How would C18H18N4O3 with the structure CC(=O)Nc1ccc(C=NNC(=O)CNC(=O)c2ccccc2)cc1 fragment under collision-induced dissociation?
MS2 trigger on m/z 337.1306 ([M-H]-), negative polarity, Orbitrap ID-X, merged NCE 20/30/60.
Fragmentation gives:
mz_values: [41.998, 106.066, 116.050, 159.056, 160.040, 176.082, 177.066, 337.130]
intensity_values: [0.14, 0.24, 0.08, 0.14, 0.34, 0.48, 1.00, 0.47]
